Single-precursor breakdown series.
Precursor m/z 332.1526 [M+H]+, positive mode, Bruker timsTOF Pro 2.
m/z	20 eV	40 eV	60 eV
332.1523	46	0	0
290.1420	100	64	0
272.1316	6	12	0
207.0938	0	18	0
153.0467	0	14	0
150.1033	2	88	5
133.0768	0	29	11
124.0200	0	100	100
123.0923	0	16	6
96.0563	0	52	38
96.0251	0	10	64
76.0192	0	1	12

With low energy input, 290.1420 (C14H17FN5O+) is the prominent product ion; with high energy input, 124.0200 (C6H3FNO+) is.
- MS2 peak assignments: 290.1420 C14H17FN5O+, 272.1316 C14H15FN5+, 207.0938 C11H12FN2O+, 153.0467 C7H6FN2O+, 124.0200 C6H3FNO+, 96.0251 C5H3FN+
- Which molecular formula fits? C16H18FN5O2
- Give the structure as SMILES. CC(=O)Nc1c[nH]nc1C1CCCN(C(=O)c2ccncc2F)C1
- Annotated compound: N-{3-[1-(3-fluoropyridine-4-carbonyl)piperidin-3-yl]-1H-pyrazol-4-yl}acetamide
